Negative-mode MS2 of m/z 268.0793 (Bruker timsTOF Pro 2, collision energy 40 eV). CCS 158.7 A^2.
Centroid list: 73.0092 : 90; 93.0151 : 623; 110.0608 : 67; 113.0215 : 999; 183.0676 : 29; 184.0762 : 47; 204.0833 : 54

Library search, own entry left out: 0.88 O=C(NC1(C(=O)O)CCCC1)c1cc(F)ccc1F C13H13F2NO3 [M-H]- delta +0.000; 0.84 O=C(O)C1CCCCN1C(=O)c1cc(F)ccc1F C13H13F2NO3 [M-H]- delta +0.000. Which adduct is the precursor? [M-H]-. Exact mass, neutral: 269.0863. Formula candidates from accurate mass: C13H13F2NO3 (+0.8 ppm), C10H18Cl2FN3 (+1.5 ppm), C16H12FNO2 (+5.1 ppm), C11H10F3N5 (-8.4 ppm), C11H12F5NO (+9.9 ppm); 24 CHNOPSFCl formulas within 10 ppm. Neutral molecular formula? C13H13F2NO3. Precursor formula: C13H12F2NO3-. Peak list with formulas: 204.0833 C12H11FNO-, 184.0762 C12H10NO-, 113.0215 C6H3F2-, 110.0608 C6H8NO-, 93.0151 C6H2F-. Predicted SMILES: O=C(O)C1CCCCN1C(=O)c1cc(F)cc(F)c1.
